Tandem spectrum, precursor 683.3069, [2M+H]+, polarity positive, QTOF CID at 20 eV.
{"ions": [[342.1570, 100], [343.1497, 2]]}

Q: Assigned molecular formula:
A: C17H19N5O3
Q: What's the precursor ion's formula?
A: C34H39N10O6+
